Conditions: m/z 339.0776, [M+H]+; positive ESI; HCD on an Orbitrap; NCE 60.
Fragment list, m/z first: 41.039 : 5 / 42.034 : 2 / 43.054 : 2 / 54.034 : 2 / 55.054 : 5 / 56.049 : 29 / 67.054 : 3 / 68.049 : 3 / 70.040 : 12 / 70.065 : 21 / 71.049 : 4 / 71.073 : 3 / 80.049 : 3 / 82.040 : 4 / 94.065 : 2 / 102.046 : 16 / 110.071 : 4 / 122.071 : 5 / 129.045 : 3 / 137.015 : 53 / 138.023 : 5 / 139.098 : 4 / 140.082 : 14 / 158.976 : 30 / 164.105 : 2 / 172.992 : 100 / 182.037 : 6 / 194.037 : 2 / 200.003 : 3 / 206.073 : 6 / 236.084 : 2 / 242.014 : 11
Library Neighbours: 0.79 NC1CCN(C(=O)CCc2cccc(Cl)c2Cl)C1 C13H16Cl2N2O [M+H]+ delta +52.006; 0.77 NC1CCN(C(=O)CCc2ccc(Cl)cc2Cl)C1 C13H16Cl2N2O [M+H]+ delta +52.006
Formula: C15H16Cl2N4O
Precursor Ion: C15H17Cl2N4O+
Rdbe: 9
Smiles: O=C(CCc1c(Cl)cccc1Cl)N1CC(Cn2ccnn2)C1
